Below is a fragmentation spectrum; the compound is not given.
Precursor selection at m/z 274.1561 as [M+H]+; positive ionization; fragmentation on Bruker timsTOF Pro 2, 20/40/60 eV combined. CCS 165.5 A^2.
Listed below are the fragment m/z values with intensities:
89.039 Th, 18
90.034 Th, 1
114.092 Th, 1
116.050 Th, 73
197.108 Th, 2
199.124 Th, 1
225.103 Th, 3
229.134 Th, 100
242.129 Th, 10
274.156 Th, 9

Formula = C15H19N3O2
Groups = amide, methoxy, tertiary amine, nitrile, benzene ring, pyrrolidine
Smiles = COCC1(C(N)=O)CCCN1Cc1ccc(C#N)cc1
